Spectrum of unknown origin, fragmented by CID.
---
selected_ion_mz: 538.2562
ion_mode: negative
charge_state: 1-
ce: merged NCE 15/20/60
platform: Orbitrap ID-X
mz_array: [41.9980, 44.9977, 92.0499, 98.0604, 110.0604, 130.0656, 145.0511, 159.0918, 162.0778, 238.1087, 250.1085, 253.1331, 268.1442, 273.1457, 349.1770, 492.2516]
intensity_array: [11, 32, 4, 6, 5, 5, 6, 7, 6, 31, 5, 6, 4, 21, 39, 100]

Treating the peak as [M+HCOO]- leaves a neutral of 538.2562 - 44.9982 = 493.2580 Da.
The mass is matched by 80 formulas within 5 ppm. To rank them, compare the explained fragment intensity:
C24H31F4N7 +0.6 ppm, 65%
C29H31N7O -2.1 ppm, 65%
C23H36ClN7O3 +2.4 ppm, 63%
C25H36FN3O6 -1.7 ppm, 61%
C19H37F2N9S2 -0.3 ppm, 60%
Fragment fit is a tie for C29H31N7O and C24H31F4N7. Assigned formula C29H31N7O (-2.1 ppm, RDBE 18).
Proposed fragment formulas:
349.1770 C19H21N6O-, loss of C11H11NO2
273.1457 C13H17N6O-, loss of C17H15NO2
238.1087 C13H12N5-, loss of C17H20N2O3
159.0918 C10H11N2-, loss of C20H21N5O3
41.9980 CNO-, loss of C29H32N6O2; cyanate
So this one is 1-{3,4-DIMETHYL-2-PHENYL-2H-PYRAZOLO[3,4-D]PYRIDAZIN-7-YL}-N-[2-(1H-INDOL-3-YL)ETHYL]PIPERIDINE-4-CARBOXAMIDE, C29H31N7O, with SMILES N(CCc1c[nH]c2ccccc12)C(=O)C1CCN(c2nnc(C)c3c(C)n(-c4ccccc4)nc23)CC1.
